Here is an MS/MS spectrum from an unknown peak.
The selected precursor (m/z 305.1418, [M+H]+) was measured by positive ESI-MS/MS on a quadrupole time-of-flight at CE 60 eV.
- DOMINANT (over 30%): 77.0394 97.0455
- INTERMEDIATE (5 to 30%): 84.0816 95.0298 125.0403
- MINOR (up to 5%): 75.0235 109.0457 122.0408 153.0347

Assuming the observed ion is [M+H]+, M is 305.1418 - 1.0073 = 304.1345 Da.
Formula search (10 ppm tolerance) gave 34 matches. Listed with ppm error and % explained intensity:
C12H18F2N4O3 -0.6 ppm, 100%
C8H17FN10S +0.9 ppm, 100%
C15H17FN4O2 +3.2 ppm, 100%
Peak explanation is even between C15H17FN4O2 and C12H18F2N4O3. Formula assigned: C15H17FN4O2 (+3.2 ppm, RDBE 9).
Fragment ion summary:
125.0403 C7H6FO+, loss of C8H12N4O
97.0455 C6H6F+, loss of C9H12N4O2
95.0298 C6H4F+, loss of C9H14N4O2
84.0816 C5H10N+, loss of C10H8FN3O2; tetrahydropyridinium (piperidine type)
In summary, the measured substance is O=C(O)C(c1ccc(F)cc1)N1CCCC(n2cncn2)C1, of composition C15H17FN4O2.
